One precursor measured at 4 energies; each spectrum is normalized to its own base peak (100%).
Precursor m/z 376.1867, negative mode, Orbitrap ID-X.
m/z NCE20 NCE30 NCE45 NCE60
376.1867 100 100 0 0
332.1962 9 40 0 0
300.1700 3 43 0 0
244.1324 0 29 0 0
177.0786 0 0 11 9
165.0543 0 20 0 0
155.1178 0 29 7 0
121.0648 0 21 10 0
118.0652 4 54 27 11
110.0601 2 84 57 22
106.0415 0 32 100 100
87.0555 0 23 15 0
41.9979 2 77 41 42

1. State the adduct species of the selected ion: [M-H]-
2. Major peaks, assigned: 332.1962 C18H26N3O3-, 300.1700 C17H22N3O2-, 244.1324 C15H18NO2-, 177.0786 C10H11NO2-, 155.1178 C8H15N2O-, 121.0648 C8H9O-, 118.0652 C8H8N-, 110.0601 C6H8NO-
3. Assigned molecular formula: C19H27N3O5
4. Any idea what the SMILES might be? COc1cc(C(=O)O)ccc1CCNC(=O)C1CCN(C(=O)N(C)C)CC1
